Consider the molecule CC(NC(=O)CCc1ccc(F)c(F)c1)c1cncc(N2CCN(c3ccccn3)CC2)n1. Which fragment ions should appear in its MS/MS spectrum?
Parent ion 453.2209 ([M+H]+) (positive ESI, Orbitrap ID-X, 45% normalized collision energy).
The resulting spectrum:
121.0756 100 [C7H9N2+], 145.0757 4 [C9H9N2+], 147.0914 4 [C9H11N2+], 148.0865 37 [C8H10N3+], 174.1024 5 [C10H12N3+], 268.1558 34 [C15H18N5+]
